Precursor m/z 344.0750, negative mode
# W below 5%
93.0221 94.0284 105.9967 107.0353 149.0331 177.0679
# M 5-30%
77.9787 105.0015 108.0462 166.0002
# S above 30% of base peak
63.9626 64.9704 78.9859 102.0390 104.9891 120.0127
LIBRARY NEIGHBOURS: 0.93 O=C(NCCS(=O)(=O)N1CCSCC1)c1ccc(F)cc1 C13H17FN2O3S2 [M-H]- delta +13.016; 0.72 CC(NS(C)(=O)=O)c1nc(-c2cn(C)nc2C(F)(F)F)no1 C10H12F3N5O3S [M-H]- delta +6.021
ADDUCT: [M-H]-
FORMULA: C13H19N3O4S2
FRAGMENTS: 120.0127 C3H6NO2S-; 64.9704 HO2S-; 63.9626 O2S-
RDBE: 6
GROUPS: amide, methoxy, sulfonamide, thioether, pyridine
SMILES: N(CCS(=O)(=O)N1CCSCC1)C(=O)c1ccc(OC)nc1
INSTRUMENT: Bruker timsTOF Pro 2
COLLISION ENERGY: 60 eV
CCS: 177.9
